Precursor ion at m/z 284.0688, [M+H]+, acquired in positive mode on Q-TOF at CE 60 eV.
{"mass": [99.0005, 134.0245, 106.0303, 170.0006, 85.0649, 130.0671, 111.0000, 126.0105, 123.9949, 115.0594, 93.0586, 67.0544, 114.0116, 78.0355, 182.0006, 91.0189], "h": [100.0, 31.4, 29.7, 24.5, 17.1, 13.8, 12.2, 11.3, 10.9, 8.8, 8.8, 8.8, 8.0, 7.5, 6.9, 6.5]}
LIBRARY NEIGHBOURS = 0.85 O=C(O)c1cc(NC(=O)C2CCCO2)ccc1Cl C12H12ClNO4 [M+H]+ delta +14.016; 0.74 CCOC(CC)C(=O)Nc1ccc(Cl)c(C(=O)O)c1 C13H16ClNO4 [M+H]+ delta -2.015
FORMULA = C13H14ClNO4
FRAGMENTS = 170.0006 C7H5ClNO2+; 134.0245 C7H4NO2+; 106.0303 C6H4NO+
SMILES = Clc1ccc(NC(=O)C2CCC(C)O2)cc1C(=O)O
